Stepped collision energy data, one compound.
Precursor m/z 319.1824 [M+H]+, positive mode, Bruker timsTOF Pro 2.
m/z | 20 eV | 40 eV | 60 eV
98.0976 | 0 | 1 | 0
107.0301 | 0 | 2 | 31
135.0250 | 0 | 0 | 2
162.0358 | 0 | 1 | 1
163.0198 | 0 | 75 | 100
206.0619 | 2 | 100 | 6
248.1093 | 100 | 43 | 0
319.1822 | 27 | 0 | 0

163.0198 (C9H4FO2+) becomes the base peak at high energy, while 248.1093 (C14H15FNO2+) holds that role at low energy.
FRAGMENTS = 248.1093 C14H15FNO2+; 206.0619 C11H9FNO2+; 163.0198 C9H4FO2+; 107.0301 C7H4F+
FORMULA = C18H23FN2O2
SMILES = CCCN(CCN1CCCC1)C(=O)c1cc2cccc(F)c2o1
